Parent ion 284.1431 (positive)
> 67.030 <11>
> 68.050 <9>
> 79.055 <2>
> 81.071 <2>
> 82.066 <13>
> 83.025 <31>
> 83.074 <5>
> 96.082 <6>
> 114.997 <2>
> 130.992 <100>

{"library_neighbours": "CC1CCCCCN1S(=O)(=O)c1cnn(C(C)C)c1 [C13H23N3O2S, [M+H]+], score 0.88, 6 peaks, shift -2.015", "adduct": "[M+H-H2O]+", "formula": "C13H23N3O3S", "precursor_ion": "C13H22N3O2S+", "fragments": "130.992 C3H3N2O2S+; 96.082 C6H10N+; 83.074 C5H9N+; 82.066 C5H8N+; 68.050 C4H6N+; 67.030 C3H3N2+", "smiles": "CC(C)n1cc(S(=O)(=O)N2CCCC(C)(O)CC2)cn1", "name": "4-methyl-1-{[1-(propan-2-yl)-1H-pyrazol-4-yl]sulfonyl}azepan-4-ol", "instrument": "Bruker timsTOF Pro 2", "collision_energy": "60 eV", "ccs": "162.2"}
